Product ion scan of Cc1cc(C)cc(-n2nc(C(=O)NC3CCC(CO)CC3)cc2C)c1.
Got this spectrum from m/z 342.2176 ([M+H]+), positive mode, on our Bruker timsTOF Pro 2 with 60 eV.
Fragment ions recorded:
91.055  4 = C7H7+
115.055  11
117.071  8
142.068  5
143.074  11
144.081  12
155.061  28
158.097  7
169.077  92 = C11H9N2+
170.084  95 = C11H10N2+
198.079  5 = C12H10N2O+
213.103  100 = C13H13N2O+
